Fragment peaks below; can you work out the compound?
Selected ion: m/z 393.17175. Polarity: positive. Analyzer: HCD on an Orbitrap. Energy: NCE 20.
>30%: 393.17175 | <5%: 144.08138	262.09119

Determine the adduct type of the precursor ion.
[M+H]+
Mass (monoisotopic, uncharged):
392.1637
Precursor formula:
C25H21N4O+
What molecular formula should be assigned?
C25H20N4O
RDB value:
18
Class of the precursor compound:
Organoheterocyclic compounds > Quinolines and derivatives > Quinoline carboxamides
Substructures:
amide; benzene ring; pyridine; indole
Structure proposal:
O=C(NCCc1c[nH]c2ccccc12)c1cc(-c2ccncc2)nc2ccccc12
